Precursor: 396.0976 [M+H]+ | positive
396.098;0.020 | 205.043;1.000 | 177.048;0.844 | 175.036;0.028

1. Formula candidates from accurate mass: C21H15F2N3OS (-0.2 ppm), C11H13F4N9OS (+0.8 ppm), C13H17ClF3N7S (-0.9 ppm), C18H16F3N3O2S (-3.1 ppm); 92 CHNOPSFCl formulas within 5 ppm
2. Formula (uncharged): C18H16F3N3O2S
3. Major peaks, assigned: 205.043 C10H9N2OS+; 177.048 C9H9N2S+
4. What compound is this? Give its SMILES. c1(N(C)CC(=O)NCc2ccc(OC(F)(F)F)cc2)nc2ccccc2s1
5. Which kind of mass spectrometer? Orbitrap ID-X
6. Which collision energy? NCE 30
